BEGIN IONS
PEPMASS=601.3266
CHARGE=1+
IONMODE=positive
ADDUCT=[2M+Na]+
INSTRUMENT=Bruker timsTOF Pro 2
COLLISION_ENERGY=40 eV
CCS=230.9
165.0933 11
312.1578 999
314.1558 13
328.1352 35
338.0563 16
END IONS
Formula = C17H23NO3
Groups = amide; methoxy; benzene ring
Smiles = COc1ccc(CCNC(=O)CC2C=CCC2)cc1OC
